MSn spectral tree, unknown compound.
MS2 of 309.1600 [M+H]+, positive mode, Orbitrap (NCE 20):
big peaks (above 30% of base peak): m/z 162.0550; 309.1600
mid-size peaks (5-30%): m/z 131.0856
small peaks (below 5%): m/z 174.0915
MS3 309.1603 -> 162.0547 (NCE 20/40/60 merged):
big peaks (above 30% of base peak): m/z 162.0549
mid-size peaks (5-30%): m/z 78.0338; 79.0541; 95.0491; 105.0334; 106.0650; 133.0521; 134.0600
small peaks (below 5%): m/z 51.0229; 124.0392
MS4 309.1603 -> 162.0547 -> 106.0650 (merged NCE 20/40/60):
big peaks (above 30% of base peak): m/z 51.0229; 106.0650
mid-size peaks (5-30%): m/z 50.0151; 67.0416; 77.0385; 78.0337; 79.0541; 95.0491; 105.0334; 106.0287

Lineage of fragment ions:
C19H21N2O2+ -(C10H13N)-> C9H8NO2+ -(C2O2)-> C7H8N+
1. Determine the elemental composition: C19H20N2O2
2. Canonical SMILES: c1cccc(C2CCN(C(=O)c3cccc4c3OCCN4)C2)c1
3. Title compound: 8-(3-phenylpyrrolidine-1-carbonyl)-3,4-dihydro-2H-1,4-benzoxazine
